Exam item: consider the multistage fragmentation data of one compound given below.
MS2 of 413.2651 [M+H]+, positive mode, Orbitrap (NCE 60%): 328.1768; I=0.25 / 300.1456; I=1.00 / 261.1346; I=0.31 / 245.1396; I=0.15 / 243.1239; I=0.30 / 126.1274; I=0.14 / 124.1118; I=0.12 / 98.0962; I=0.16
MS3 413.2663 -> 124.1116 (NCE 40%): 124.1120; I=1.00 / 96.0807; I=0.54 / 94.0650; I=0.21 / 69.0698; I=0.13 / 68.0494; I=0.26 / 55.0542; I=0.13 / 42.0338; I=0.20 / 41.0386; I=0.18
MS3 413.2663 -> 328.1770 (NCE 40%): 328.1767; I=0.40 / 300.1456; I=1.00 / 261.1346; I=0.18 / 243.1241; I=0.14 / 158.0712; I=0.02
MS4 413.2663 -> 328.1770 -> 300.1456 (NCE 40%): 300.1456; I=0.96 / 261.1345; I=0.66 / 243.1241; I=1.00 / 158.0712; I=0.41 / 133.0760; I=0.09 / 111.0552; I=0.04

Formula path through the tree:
C22H33N6O2+ -(C14H19N5O2)-> C8H14N+
C22H33N6O2+ -(C5H11N)-> C17H22N5O2+ -(C2H4)-> C15H18N5O2+
Anyone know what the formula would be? C22H32N6O2. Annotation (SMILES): Cc1cc(C)c2c(N3CCOCC3)nc(C(=O)NCCCN3CCCCC3)nc2n1.
